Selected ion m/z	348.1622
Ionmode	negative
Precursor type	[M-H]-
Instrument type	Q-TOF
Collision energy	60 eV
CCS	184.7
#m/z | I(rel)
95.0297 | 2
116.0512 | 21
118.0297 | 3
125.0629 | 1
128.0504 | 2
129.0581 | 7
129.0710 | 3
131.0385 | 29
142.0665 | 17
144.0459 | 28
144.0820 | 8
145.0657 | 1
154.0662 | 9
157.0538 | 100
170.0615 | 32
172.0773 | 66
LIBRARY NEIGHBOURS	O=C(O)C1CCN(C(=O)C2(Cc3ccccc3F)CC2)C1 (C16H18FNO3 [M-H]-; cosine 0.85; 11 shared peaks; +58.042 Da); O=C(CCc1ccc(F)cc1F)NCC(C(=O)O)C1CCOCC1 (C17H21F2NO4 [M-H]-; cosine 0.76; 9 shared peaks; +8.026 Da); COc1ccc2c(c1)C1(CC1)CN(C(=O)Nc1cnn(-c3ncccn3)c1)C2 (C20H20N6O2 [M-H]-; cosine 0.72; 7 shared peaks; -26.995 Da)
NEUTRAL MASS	349.1689
FORMULA	C19H24FNO4
FRAGMENTS	172.0773 C11H10NO-, 170.0615 C11H8NO-, 157.0538 C10H7NO-
GROUPS	carboxylic acid; amide; benzene ring; aryl fluoride
SMILES	O=C(O)C(CNC(=O)C1(Cc2ccccc2F)CC1)C1CCOCC1
